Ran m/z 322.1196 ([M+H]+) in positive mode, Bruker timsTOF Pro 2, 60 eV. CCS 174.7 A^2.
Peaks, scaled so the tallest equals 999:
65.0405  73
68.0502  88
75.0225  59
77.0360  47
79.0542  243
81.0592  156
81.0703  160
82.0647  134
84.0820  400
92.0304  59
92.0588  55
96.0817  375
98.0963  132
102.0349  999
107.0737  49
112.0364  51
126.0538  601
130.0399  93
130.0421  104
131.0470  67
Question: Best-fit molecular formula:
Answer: C15H19N3O3S
Question: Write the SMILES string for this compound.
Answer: CNC(=O)C1(NS(=O)(=O)c2ccc(C#N)cc2)CCCCC1
